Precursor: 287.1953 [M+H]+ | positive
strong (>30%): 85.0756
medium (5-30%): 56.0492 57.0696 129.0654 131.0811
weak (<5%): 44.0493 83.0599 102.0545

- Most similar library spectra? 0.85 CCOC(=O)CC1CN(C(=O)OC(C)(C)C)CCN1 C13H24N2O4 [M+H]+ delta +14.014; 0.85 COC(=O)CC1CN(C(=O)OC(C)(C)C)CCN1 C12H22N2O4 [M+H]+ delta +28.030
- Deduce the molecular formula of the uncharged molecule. C14H26N2O4
- Output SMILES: CC(C)(C)OC(=O)C1CN(C(=O)OC(C)(C)C)CCN1
- MS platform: Orbitrap ID-X
- Collision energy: 60% (normalized)
